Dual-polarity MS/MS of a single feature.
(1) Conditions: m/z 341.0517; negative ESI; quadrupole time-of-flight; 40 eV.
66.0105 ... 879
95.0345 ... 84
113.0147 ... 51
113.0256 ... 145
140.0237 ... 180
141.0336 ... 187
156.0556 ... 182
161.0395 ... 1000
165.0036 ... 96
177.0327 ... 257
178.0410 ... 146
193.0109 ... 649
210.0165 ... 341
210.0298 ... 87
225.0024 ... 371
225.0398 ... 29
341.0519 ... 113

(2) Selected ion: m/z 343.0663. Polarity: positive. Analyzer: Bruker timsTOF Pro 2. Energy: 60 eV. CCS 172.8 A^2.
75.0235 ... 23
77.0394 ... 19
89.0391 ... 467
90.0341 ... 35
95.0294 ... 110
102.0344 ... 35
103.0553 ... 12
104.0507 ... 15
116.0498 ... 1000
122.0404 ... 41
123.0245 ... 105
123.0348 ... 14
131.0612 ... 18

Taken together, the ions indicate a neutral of 342.0590 from 341.0517 as [M-H]-, 342.0590 from 343.0663 as [M+H]+.
{"formula": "C16H11FN4O2S", "fragments": "from the [M-H]- precursor, 140.0237 C8H2N3-; 66.0105 C2N3-", "smiles": "N#Cc1ccccc1CS(=O)(=O)c1nnc(-c2ccccc2F)[nH]1"}
